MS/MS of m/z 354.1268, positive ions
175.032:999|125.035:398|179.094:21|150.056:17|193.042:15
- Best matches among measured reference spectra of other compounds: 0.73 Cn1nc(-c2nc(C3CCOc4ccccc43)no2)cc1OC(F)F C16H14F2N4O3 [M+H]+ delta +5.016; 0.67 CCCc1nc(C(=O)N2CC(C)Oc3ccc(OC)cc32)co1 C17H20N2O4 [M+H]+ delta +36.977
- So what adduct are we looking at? [M+H]+
- Formula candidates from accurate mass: C16H17F2N3O4 (+2.3 ppm), C19H16FN3O3 (+5.5 ppm), C11H24ClN7S2 (-7.9 ppm), C14H16F5N3O2 (+9.2 ppm); 82 CHNOPSFCl formulas within 10 ppm
- Which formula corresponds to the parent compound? C16H17F2N3O4
- Assigned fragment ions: 175.032 C6H5F2N2O2+
- What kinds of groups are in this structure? amide; methoxy; benzene ring; pyrazole
- Proposed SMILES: c1(OC)ccc2c(c1)N(C(=O)c1cc(OC(F)F)n(C)n1)CC(C)O2
- Instrument: Bruker timsTOF Pro 2
- Which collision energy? 40 eV
- Collision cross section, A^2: 173.3
